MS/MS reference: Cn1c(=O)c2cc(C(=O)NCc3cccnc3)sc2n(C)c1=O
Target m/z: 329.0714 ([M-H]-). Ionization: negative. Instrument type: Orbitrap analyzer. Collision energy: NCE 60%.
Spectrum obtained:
44.9976:31 63.0109:53 65.0027:58 78.0343:398[C5H4N-] 80.9798:200 122.0243:27 122.9776:42 138.0012:148 149.0348:21 179.9989:249[C7H4N2O2S-] 195.0223:999[C8H7N2O2S-]
